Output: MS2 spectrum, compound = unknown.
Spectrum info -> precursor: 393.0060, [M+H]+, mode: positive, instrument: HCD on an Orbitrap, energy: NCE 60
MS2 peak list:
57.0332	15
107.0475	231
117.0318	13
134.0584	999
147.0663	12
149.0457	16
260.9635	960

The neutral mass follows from [M+H]+ as 393.0060 - 1.0073 = 391.9987 Da.
Allowing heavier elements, C11H13IN4O4 fits at +1.5 ppm (RDBE 7).
Fragment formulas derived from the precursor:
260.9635 C6H6IN4+, loss of an anhydropentose (C5H8O4)
134.0584 C6H6N4+, loss of C5H8IO4
Which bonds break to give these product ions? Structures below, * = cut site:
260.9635 *n1cc(I)c2c(N)ncnc21
134.0584 *c1cn(*)c2ncnc(N)c12
On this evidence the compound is 5-Iodotubercidin (C11H13IN4O4), SMILES Nc1ncnc2c1c(I)cn2C1OC(CO)C(O)C1O.
